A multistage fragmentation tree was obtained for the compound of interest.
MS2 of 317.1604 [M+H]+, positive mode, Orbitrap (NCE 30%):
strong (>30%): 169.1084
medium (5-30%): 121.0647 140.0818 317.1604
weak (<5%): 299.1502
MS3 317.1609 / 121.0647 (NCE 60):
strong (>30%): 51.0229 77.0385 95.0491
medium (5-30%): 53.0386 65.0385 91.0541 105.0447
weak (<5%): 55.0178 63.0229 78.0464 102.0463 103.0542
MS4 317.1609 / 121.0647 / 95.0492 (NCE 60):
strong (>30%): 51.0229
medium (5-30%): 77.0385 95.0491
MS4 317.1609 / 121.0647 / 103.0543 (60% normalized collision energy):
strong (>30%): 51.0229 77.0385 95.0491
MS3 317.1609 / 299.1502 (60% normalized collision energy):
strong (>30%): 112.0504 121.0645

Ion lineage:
C16H21N4O3+, minus C8H12N4O2 gives C8H9O+, minus C2H2 gives C6H7O+
C16H21N4O3+, minus C8H12N4O2 gives C8H9O+, minus H2O gives C8H7+
C16H21N4O3+, minus H2O gives C16H19N4O2+
FORMULA	C16H20N4O3
SMILES	n1[nH]c(=O)[nH]c1C1CCCN(C(=O)Cc2ccc(C)c(O)c2)C1
